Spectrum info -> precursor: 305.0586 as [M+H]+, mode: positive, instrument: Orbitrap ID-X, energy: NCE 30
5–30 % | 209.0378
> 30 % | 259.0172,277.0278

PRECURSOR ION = C14H13N2O4S+
FRAGMENTS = 277.0278 C12H9N2O4S+, 259.0172 C12H7N2O3S+
NEUTRAL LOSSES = C2H4 (ethylene) to 277.0278; C2H6O (ethanol) to 259.0172
FORMULA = C14H12N2O4S
RDBE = 10
SMILES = CCOC(=O)c1cnc2sc3cc(OC)ccc3n2c1=O
